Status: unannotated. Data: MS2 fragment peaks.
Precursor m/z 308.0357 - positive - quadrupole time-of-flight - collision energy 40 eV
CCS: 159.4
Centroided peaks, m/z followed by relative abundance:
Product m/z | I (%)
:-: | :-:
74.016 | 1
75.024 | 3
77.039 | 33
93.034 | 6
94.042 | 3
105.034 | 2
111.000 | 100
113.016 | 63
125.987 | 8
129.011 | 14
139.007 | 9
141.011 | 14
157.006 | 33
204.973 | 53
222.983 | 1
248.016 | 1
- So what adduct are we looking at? [M+H]+
- Calc. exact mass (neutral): 307.0281
- Formula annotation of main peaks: 204.973 C7H6ClO3S+; 129.011 C6H6ClO+; 113.016 C6H6Cl+; 111.000 C6H4Cl+; 77.039 C6H5+
- Elemental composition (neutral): C11H14ClNO5S
- Number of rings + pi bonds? 5
- Present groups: carboxylic acid, methoxy, sulfonamide, benzene ring, aryl chloride
- Report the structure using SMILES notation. COc1ccc(Cl)cc1S(=O)(=O)N(C)CCC(=O)O
